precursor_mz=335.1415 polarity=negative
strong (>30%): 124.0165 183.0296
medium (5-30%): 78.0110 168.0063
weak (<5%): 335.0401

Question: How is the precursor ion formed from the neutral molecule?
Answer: [M+Cl]-
Question: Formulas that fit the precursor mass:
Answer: C9H22F2N6O3 (-0.2 ppm), C17H26F2S (-0.8 ppm), C19H24O3 (-1.5 ppm), C14H24F4O2 (+2.9 ppm), C12H21FN6O2 (+3.7 ppm); 11 CHNOPSFCl formulas within 5 ppm
Question: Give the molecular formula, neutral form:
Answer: C19H24O3
Question: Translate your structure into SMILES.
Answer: Oc1ccc(CCCCC(O)CCc2ccc(O)cc2)cc1
Question: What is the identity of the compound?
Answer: (+)-Centrolobol
Question: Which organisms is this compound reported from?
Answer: Parthenocissus tricuspidata, Acer maximowiczianum, Centrolobium tomentosum, among others
Question: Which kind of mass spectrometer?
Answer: Orbitrap ID-X, MSn scans merged into one pseudo-MS2
Question: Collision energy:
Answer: merged NCE 15/20/40/60
